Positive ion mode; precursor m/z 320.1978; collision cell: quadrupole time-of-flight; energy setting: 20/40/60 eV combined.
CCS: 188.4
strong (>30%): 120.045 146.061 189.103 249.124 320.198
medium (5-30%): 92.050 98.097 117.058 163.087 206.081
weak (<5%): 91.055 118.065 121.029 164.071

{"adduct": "[M+H]+", "neutral_losses": "C4H9N (pyrrolidine) to 249.124", "formula": "C17H25N3O3", "smiles": "c1cc(NC(=O)C(C)OC)ccc1C(=O)NCCN1CCCC1"}
